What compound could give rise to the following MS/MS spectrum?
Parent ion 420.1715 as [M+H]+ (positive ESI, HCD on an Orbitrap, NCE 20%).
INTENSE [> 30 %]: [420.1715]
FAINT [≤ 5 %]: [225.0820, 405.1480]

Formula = C24H22FN3O3
Rdbe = 15
Groups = amide; methoxy; benzene ring; pyridine; imidazole; aryl fluoride
Smiles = COc1ccc(OC)c(NC(=O)CCc2c(-c3ccc(F)cc3)nc3ccccn23)c1
